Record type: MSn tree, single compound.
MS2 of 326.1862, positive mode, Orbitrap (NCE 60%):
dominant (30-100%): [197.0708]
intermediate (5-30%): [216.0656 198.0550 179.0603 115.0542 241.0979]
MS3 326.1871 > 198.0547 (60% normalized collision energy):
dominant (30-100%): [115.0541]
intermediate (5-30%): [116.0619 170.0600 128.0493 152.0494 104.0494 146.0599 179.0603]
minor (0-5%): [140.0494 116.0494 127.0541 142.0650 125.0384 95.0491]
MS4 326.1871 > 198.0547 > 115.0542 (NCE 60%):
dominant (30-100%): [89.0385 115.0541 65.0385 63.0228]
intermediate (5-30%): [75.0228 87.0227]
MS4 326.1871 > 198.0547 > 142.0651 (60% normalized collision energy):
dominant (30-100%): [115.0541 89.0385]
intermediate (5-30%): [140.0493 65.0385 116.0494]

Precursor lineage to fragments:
C19H24N3O2+ -(C7H16N2)-> C12H8NO2+ -(C2O2)-> C10H8N+
Give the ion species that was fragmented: [M+H]+
So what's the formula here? C19H23N3O2
Top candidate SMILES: CCN(CCNC(=O)c1ccc(-c2ccccc2)[nH]c1=O)C1CC1
